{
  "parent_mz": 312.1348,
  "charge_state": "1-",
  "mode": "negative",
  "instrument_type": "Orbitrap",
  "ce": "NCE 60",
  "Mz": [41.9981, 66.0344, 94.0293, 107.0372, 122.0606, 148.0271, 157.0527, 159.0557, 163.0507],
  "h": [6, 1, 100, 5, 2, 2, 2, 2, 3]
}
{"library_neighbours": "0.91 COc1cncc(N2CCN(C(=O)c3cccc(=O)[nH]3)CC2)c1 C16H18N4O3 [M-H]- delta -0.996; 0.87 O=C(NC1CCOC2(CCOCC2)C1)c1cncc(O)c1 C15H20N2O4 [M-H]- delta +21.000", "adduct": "[M-H]-", "candidate_formulas": "C12H20ClN7O (+0.9 ppm), C15H21F2N3S (-1.1 ppm), C11H20N7O2P (+1.5 ppm), C17H19N3O3 (-1.8 ppm), C11H25Cl2N5O (-4.9 ppm); 18 CHNOPSFCl formulas within 5 ppm", "formula": "C17H19N3O3", "fragments": "107.0372 C6H5NO-, 94.0293 C5H4NO-, 41.9981 CNO-", "diagnostic_ions": "41.9981 = cyanate", "smiles": "COc1cccc(N2CCN(C(=O)c3cccc(=O)[nH]3)CC2)c1", "name": "6-[4-(3-methoxyphenyl)piperazine-1-carbonyl]-1,2-dihydropyridin-2-one"}
